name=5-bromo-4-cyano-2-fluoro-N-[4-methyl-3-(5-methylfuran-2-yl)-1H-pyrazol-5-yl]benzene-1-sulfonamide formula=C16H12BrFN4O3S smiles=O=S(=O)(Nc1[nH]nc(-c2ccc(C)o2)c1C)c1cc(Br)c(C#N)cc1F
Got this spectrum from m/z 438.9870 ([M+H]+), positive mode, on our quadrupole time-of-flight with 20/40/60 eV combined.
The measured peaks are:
**DOMINANT [> 30 %]** 134.072 [C7H8N3+] 160.087 [C9H10N3+] 162.067 [C8H8N3O+] 176.082 [C9H10N3O+] 177.090 438.988 [C16H13BrFN4O3S+]
**INTERMEDIATE [5–30 %]** 77.038 [C6H5+] 91.054 107.061 121.065 133.076 [C8H9N2+] 134.060 144.055 [C8H6N3+] 148.084 149.094 161.072
